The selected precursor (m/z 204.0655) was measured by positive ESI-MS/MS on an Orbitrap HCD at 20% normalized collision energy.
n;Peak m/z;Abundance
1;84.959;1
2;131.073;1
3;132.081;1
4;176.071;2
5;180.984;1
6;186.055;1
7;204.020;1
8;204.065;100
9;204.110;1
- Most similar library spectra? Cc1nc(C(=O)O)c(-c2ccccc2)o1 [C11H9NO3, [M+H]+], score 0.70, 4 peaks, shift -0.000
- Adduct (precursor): [M+H]+
- What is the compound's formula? C11H9NO3
- Structure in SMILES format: Cc1nc(-c2ccco2)ccc1C(=O)O
